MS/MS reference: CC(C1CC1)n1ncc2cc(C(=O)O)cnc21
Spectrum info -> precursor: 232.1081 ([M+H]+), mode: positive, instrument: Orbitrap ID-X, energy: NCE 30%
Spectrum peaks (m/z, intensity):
intense: 164.045 [C7H6N3O2+]. moderate: 69.070 [C5H9+] 176.045 [C8H6N3O2+]. faint: 190.061 [C9H8N3O2+] 232.108 [C12H14N3O2+].
